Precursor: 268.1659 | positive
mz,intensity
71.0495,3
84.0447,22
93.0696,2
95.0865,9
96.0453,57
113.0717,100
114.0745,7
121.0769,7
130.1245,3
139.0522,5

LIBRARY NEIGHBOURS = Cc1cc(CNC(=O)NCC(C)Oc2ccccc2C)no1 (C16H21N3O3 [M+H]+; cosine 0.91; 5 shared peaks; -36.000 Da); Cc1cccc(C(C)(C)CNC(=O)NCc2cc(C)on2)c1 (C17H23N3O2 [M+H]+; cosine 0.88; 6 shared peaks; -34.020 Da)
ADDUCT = [M+H]+
FORMULA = C13H21N3O3
SMILES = Cc1cc(CNC(=O)NC(C)C2CCCCO2)no1
NAME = 3-[(5-methyl-1,2-oxazol-3-yl)methyl]-1-[1-(oxan-2-yl)ethyl]urea
INSTRUMENT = Bruker timsTOF Pro 2
COLLISION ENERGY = 40 eV
CCS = 159.5
